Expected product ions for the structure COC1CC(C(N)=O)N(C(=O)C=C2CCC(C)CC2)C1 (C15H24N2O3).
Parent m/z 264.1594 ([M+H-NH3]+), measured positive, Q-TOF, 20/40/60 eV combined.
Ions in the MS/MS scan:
strong (>30%): 137.0965 [C9H13O+]
medium (5-30%): 81.0710 [C6H9+] 91.0542 [C7H7+] 93.0697 [C7H9+] 100.0760 [C5H10NO+] 109.1018 [C8H13+]
weak (<5%): 67.0541 [C5H7+] 68.0490 [C4H6N+] 77.0389 [C6H5+] 81.0328 [C5H5O+] 236.1612
CCS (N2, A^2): 169.7
